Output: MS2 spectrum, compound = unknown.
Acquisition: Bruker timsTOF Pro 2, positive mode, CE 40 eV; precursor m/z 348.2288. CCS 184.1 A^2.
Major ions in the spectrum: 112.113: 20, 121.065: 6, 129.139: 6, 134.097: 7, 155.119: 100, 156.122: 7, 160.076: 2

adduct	[M+H]+
formula	C19H29N3O3
groups	ester; methoxy; tertiary amine; urea; benzene ring
smiles	COC(=O)C(C)(CNC(=O)NC1CCC(N(C)C)C1)c1ccccc1
